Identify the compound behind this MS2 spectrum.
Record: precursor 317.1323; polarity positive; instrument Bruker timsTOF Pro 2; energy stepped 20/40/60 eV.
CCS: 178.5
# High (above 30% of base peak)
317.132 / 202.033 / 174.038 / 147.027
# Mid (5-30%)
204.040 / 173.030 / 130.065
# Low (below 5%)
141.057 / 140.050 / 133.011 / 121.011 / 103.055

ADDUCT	[M+H]+
NEUTRAL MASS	316.1245
PRECURSOR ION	C17H21N2O2S+
FORMULA	C17H20N2O2S
RDBE	9
SMILES	Cc1nc(-c2cccs2)ccc1C(=O)N(C)CC(O)C1CC1
